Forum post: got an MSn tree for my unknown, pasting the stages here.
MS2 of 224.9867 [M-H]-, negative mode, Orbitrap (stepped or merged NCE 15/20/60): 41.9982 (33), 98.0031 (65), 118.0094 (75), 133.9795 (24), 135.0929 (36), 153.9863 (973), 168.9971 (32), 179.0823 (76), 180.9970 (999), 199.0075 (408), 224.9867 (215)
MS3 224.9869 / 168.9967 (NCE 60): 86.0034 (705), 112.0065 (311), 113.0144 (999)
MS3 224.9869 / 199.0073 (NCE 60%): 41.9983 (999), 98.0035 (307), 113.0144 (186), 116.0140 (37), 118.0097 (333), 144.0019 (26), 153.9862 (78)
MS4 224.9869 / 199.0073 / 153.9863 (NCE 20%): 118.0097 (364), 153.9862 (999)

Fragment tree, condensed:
C9H3ClFN2O2-, minus C2O2 gives C7H3ClFN2-
formula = C9H4ClFN2O2
smiles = O=C(O)c1ncc2cc(Cl)c(F)cc2n1
